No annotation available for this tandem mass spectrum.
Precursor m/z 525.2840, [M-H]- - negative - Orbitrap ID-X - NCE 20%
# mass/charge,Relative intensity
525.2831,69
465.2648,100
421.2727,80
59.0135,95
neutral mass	526.2931
precursor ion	C31H41O7-
formula	C31H42O7
rdbe	11
name	Helvolinic acid
smiles	CC(=O)OC1CC2(C)C(CCC3C4(C)C=CC(=O)C(C)C4C(O)C(=O)C32C)C1=C(CCC=C(C)C)C(=O)O
reported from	Chaetomidium setosum, Cephalosporium caerulens
